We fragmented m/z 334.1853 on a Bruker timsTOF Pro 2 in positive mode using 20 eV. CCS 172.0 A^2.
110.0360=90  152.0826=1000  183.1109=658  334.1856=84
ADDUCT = [M+H]+
CANDIDATE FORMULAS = C16H26ClF2N3 (-0.9 ppm), C14H22F3N5O (+1.1 ppm), C16H28FNO3S (+1.9 ppm), C17H21F2N5 (+4.6 ppm), C13H24FN5O4 (-9.6 ppm); 25 CHNOPSFCl formulas within 10 ppm
FORMULA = C14H22F3N5O
FRAGMENTS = 183.1109 C7H14F3N2+, 152.0826 C7H10N3O+, 110.0360 C4H4N3O+
SMILES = FC(F)(F)CN1CCCN(C(=O)Nc2ccn(C(C)C)n2)CC1
